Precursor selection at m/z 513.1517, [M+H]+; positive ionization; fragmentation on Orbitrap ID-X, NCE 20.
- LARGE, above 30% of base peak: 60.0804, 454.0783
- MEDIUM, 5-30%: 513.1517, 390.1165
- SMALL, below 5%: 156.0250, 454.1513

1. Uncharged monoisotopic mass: 512.1442
2. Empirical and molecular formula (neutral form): C24H22F2N6O3S
3. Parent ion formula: C24H23F2N6O3S+
4. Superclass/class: Carbonyl compounds
5. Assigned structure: CCN(C)S(=O)(=O)Nc1ccc(F)c(C(=O)c2c[nH]c3ncc(-c4cnc(C5CC5)nc4)cc23)c1F
